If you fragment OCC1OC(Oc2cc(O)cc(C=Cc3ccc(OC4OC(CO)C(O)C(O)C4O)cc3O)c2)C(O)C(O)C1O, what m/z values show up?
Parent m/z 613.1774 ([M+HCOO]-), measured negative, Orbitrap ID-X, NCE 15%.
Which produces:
mz = [405.118, 567.170]
intensity = [0.110, 1.000]
annotation = ["C20H21O9-", "C26H31O14-"]
